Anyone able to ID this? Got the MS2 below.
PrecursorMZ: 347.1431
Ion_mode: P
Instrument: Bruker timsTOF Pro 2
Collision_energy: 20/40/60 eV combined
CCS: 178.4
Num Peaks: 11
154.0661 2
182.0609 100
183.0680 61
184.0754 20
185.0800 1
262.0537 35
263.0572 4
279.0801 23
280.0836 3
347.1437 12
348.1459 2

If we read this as [M+H]+, the neutral should be 347.1431 - 1.0073 = 346.1358 Da.
Exam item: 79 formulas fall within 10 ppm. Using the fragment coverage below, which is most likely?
C8H18ClF3N10 +0.5 ppm, 97%
C18H20ClFN4 -0.7 ppm, 97%
C16H16F2N6O +1.3 ppm, 97%
C18H22N2O3S +2.1 ppm, 96%
While C18H22N2O3S and C8H18ClF3N10 explain an equal share of the peaks, the assignment goes to C18H22N2O3S (+2.1 ppm, RDBE 9).
Identify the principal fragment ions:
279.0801 C13H15N2O3S+, loss of C5H8
262.0537 C13H12NO3S+, loss of C5H11N
184.0754 C12H10NO+, loss of C6H13NO2S
183.0680 C12H9NO+, loss of C6H14NO2S
182.0609 C12H8NO+, loss of C6H15NO2S
These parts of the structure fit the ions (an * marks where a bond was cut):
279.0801 *NCc1cccnc1Oc1cccc(S(C)(=O)=O)c1
262.0537 *Cc1cccnc1Oc1cccc(S(C)(=O)=O)c1
184.0754 *Cc1cccnc1Oc1cccc(*)c1
183.0680 *Cc1cccnc1Oc1cccc(*)c1
Final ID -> CC(NCc1cccnc1Oc1cccc(S(C)(=O)=O)c1)C1CC1 | C18H22N2O3S
Positional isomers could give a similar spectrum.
